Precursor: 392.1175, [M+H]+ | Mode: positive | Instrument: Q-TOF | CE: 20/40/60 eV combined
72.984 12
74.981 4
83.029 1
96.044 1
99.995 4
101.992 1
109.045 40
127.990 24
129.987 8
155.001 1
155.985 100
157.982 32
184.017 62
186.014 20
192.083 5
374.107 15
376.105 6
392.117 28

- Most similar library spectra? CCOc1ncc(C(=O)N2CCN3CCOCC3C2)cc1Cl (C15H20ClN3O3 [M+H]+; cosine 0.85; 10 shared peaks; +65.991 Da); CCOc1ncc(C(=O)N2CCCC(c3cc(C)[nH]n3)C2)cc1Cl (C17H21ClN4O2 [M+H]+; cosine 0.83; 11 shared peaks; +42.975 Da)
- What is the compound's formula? C19H19ClFN3O3
- Enter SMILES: CCOc1ncc(C(=O)NC2CCN(Cc3ccc(F)cc3)C2=O)cc1Cl
